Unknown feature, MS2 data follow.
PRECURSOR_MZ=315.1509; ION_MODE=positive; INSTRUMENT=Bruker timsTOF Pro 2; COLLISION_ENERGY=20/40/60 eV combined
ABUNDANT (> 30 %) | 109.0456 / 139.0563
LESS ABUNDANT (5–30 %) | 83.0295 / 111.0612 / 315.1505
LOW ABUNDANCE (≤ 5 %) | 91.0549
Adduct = [M+H]+
Formula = C18H19FN2O2
Smiles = COc1ccc(F)cc1CNCC1CC(=O)Nc2ccccc21
